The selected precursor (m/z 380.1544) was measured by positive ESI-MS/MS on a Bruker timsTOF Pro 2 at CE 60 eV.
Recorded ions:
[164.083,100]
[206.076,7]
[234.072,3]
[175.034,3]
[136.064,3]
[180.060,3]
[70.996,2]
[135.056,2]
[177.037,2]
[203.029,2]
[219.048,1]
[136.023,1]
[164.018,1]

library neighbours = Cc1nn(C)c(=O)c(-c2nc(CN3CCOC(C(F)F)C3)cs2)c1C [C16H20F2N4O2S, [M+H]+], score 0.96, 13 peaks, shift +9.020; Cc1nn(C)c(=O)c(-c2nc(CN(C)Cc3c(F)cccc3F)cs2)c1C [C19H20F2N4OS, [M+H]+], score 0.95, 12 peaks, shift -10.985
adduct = [M+H]+
neutral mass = 379.1467
formula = C20H21N5OS
precursor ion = C20H22N5OS+
smiles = Cc1nn(C)c(=O)c(-c2nc(CN(C)Cc3ccc(C#N)cc3)cs2)c1C
